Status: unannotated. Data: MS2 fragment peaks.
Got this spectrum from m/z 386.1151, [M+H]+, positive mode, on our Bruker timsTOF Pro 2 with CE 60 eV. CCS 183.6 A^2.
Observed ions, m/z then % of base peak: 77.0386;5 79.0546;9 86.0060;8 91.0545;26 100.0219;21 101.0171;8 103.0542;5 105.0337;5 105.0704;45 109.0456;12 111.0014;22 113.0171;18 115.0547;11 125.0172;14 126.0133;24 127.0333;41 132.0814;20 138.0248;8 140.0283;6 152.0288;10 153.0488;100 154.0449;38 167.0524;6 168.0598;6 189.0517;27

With [M+H]+ as the ion type, we get M = 386.1151 - 1.0073 = 385.1078.
Accurate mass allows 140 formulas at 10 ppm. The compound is C17H18F3N3O2S (+1.7 ppm, 9 rings plus double bonds).
Key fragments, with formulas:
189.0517 C9H8F3O+, loss of C8H11N3OS
125.0172 C5H5N2S+, loss of C12H14F3NO2
113.0171 C4H5N2S+, loss of C13H14F3NO2
111.0014 C4H3N2S+, loss of C13H16F3NO2
105.0704 C8H9+, loss of C9H10F3N3O2S
101.0171 C3H5N2S+, loss of C14H14F3NO2
91.0545 C7H7+, loss of C10H12F3N3O2S; benzyl/tropylium
86.0060 C3H4NS+, loss of C14H15F3N2O2
79.0546 C6H7+, loss of C11H12F3N3O2S
Cleavage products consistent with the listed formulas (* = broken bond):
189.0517 *C(OCC(F)(F)F)c1ccccc1
101.0171 *N(*)c1nccs1
91.0545 *C(*)c1ccccc1
86.0060 *c1nccs1
Final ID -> O=C(C(OCC(F)(F)F)c1ccccc1)N1CCN(c2nccs2)CC1 | C17H18F3N3O2S
